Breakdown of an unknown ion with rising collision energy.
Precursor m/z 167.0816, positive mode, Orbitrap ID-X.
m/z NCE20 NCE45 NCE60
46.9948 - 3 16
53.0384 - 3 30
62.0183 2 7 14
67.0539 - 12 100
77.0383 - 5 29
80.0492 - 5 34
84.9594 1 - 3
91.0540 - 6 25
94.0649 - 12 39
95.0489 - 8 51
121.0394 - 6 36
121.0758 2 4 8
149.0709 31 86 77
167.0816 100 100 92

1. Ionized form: [M+H]+
2. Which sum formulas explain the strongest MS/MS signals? 149.0709 C8H9N2O+, 121.0394 C6H5N2O+, 53.0384 C4H5+
3. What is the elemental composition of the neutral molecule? C8H10N2O2
4. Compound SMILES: O=C(O)c1n[nH]c2c1CCCC2
